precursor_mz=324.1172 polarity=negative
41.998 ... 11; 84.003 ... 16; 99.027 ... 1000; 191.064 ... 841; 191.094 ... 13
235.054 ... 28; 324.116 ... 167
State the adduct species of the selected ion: [M-H]-. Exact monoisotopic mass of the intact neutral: 325.1249. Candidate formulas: C8H17F2N9OS (0.0 ppm), C10H23N5O3S2 (+0.8 ppm), C18H19N3OS (-1.3 ppm); 23 CHNOPSFCl formulas within 5 ppm. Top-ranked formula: C18H19N3OS. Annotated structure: CC(C)c1nc(-n2cccc2)sc1C(=O)NCc1ccccc1. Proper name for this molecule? N-BENZYL-4-(PROPAN-2-YL)-2-(1H-PYRROL-1-YL)-1,3-THIAZOLE-5-CARBOXAMIDE. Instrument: Orbitrap ID-X. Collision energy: NCE 15/20/60 merged.
